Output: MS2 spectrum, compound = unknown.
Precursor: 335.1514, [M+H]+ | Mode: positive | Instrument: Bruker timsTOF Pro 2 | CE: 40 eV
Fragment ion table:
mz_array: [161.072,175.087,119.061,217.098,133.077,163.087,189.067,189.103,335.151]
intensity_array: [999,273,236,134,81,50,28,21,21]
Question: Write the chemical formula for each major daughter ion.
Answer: 175.087 C10H11N2O+; 161.072 C9H9N2O+; 119.061 C7H7N2+
Question: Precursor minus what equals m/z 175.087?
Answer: C9H8N2O
Question: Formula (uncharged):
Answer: C19H18N4O2
Question: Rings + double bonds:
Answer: 13
Question: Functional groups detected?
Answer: amide; lactam; benzene ring; imidazole
Question: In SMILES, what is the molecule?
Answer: O=C(CCn1cnc2ccccc21)Nc1ccc2c(c1)CCC(=O)N2
